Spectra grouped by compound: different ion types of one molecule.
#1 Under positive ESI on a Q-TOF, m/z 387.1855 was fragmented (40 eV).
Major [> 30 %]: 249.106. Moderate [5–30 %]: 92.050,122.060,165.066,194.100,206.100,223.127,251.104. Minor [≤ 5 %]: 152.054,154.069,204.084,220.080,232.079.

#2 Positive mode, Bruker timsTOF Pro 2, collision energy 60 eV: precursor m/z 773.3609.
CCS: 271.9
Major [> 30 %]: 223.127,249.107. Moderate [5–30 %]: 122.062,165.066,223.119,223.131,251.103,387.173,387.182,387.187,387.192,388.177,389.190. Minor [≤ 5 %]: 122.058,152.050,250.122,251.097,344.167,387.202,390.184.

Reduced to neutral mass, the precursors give 386.1782 from 387.1855 as [M+H]+; 386.1768 from 773.3609 as [2M+H]+.
Question: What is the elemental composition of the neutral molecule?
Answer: C20H26N4O2S
Question: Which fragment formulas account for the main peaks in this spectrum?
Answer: from the [M+H]+ precursor, 249.106 C13H17N2OS+, 223.127 C12H19N2S+, 194.100 C11H16NS+, 165.066 C8H9N2O2+, 122.060 C7H8NO+
Question: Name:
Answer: N-[(4-methoxypyridin-3-yl)methyl]-3-(4,5,6,7-tetrahydro-1,3-benzothiazol-2-yl)piperidine-1-carboxamide
Question: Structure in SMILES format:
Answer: C1CCC(c2nc3c(s2)CCCC3)CN1C(=O)NCc1cnccc1OC
